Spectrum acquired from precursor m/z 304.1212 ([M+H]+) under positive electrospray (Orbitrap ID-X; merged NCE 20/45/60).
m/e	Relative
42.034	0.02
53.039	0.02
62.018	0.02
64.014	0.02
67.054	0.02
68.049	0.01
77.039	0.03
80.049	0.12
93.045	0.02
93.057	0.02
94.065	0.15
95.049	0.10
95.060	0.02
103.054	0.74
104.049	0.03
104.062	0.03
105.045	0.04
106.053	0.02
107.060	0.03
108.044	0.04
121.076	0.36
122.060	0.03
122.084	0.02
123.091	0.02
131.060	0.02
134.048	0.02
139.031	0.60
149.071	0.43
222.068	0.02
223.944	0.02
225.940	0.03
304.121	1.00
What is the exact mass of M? 303.1138. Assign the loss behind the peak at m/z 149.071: C8H10ClN. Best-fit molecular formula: C16H18ClN3O. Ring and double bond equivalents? 9. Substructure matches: amide, benzene ring, pyrazole, aryl chloride. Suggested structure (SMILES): Cn1cc(C2CC2C(=O)NCCc2ccc(Cl)cc2)cn1.
